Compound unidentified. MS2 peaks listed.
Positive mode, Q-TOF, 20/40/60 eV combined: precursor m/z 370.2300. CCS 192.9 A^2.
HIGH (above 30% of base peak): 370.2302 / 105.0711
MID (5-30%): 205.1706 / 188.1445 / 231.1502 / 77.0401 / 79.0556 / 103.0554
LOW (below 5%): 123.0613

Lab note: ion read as [M+H]+, so M = 370.2300 - 1.0073 = 369.2227 Da.
Only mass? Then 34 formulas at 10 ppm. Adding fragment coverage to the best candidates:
C19H29F2N3O2 -0.2 ppm, 100%
C14H27N9O3 -2.6 ppm, 100%
C22H28FN3O +2.9 ppm, 100%
C16H30F3N3O3 -3.3 ppm, 100%
C15H25F2N9 +7.1 ppm, 100%
Coverage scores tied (C22H28FN3O, C14H27N9O3); formula set to C22H28FN3O (+2.9 ppm, RDBE 10).
Fragment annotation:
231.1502 C14H19N2O+, loss of C8H10FN
123.0613 C8H8F+, loss of C14H21N3O
Fragments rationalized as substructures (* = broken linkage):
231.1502 *C(=O)NC1CCN(Cc2ccccc2C)CC1
123.0613 *Cc1ccc(F)c(C)c1
Answer: 1-[(4-fluoro-3-methylphenyl)methyl]-3-{1-[(2-methylphenyl)methyl]piperidin-4-yl}urea; C22H28FN3O; Cc1cc(CNC(=O)NC2CCN(Cc3ccccc3C)CC2)ccc1F
